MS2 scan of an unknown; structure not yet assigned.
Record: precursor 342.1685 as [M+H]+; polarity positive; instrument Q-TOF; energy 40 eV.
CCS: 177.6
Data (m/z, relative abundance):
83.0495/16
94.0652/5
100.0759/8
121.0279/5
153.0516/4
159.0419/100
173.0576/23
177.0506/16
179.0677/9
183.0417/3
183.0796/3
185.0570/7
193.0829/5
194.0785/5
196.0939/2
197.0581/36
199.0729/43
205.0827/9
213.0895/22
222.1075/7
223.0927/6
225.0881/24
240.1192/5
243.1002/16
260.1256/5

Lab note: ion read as [M+H]+, so M = 342.1685 - 1.0073 = 341.1612 Da.
Formula: C18H22F3NO2, +2.8 ppm, RDBE 7 (one of 44 candidates at 10 ppm).
Fragment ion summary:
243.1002 C13H14F3O+, loss of C5H9NO
225.0881 C13H12F3+, loss of C5H11NO2
213.0895 C12H12F3+, loss of C6H11NO2
199.0729 C11H10F3+, loss of C7H13NO2
197.0581 C11H8F3+, loss of C7H15NO2
173.0576 C9H8F3+, loss of C9H15NO2
159.0419 C8H6F3+, loss of C10H17NO2
Annotated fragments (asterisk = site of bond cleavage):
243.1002 *CC1(c2cccc(C(F)(F)F)c2)CCOCC1
Candidate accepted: O=C(NCC1(c2cccc(C(F)(F)F)c2)CCOCC1)C1CCC1, C18H22F3NO2.
